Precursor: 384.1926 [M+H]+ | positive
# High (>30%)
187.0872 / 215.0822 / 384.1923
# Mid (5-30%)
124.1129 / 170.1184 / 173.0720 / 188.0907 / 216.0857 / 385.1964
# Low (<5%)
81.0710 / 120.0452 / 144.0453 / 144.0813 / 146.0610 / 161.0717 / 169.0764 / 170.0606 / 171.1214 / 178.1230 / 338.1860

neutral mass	383.1845
formula	C21H25N3O4
fragments	215.0822 C12H11N2O2+, 187.0872 C11H11N2O+, 173.0720 C10H9N2O+, 170.1184 C9H16NO2+, 124.1129 C8H14N+
smiles	O=C(O)C1CC2CCCCC2N1C(=O)CCCc1nc2ccccc2c(=O)[nH]1
instrument	Bruker timsTOF Pro 2
collision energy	stepped 20/40/60 eV
ccs	192.3
